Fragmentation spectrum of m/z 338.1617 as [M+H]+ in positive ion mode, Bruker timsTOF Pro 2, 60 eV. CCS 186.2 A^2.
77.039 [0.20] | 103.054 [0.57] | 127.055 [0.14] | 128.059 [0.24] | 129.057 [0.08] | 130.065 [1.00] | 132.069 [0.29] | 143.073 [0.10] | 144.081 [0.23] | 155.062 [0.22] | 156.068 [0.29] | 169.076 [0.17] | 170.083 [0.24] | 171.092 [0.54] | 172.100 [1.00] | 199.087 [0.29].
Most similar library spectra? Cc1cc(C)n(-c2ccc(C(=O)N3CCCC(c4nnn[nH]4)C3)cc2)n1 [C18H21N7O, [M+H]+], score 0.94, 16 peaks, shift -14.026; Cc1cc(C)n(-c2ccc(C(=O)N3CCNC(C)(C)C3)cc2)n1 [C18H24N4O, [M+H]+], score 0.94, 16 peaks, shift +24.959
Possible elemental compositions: C18H19N5O2 (+1.6 ppm), C14H27NO6S (-4.4 ppm), C15H20F5N3 (-9.8 ppm); 38 CHNOPSFCl formulas within 10 ppm
Suggest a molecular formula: C18H19N5O2
Determine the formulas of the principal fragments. 172.100 C11H12N2+; 171.092 C11H11N2+; 156.068 C10H8N2+
Which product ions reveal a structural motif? 77.039 = phenyl
Suggested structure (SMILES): Cc1cc(C)n(-c2ccc(C(=O)NCc3nnc(C4CC4)o3)cc2)n1
Identity: N-[(5-cyclopropyl-1,3,4-oxadiazol-2-yl)methyl]-4-(3,5-dimethyl-1H-pyrazol-1-yl)benzamide
